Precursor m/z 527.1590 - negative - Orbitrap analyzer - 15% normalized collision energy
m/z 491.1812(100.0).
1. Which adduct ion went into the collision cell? [M+Cl]-
2. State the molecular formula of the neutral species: C27H28N2O7
3. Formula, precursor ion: C27H28ClN2O7-
4. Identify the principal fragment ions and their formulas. 491.1812 C27H27N2O7-
5. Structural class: Organoheterocyclic compounds > Pyridines and derivatives > Hydropyridines
6. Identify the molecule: cilnidipine
7. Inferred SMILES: O(CCOC)C(=O)C1=C(C)NC(C)=C(C(=O)OCC=Cc2ccccc2)C1c1cccc([N+](=O)[O-])c1
